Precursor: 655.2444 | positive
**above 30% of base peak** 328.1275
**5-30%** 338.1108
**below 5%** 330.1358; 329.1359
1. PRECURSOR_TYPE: [2M+H]+
2. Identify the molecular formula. C15H16F3N3O2
3. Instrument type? Bruker timsTOF Pro 2
4. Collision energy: 20 eV
5. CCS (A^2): 244.6
